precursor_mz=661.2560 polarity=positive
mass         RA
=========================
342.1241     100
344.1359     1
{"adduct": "[2M+Na]+", "formula": "C13H19F2N3O4", "instrument": "Bruker timsTOF Pro 2", "collision_energy": "40 eV", "ccs": "231.2"}
